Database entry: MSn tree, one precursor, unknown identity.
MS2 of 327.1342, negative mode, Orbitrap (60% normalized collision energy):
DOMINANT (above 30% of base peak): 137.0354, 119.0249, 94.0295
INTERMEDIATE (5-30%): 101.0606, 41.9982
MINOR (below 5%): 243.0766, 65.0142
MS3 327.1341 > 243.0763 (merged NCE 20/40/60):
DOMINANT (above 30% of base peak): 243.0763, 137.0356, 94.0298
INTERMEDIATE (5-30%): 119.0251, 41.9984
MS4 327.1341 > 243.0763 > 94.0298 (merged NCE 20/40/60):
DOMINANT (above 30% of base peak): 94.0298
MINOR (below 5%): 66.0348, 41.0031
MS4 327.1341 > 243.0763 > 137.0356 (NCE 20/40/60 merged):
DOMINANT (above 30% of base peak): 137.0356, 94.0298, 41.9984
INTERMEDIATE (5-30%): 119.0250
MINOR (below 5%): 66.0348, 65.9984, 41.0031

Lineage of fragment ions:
C18H19N2O4- -(C5H8O)-> C13H11N2O3- -(C7H6O)-> C6H5N2O2-
The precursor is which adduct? [M-H]-. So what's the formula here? C18H20N2O4. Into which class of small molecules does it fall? Pyridines and derivatives / Pyridinecarboxylic acids and derivatives. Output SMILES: CC(C)CC(=O)n1cc(C(N)=O)c(=O)cc1C(O)c1ccccc1.
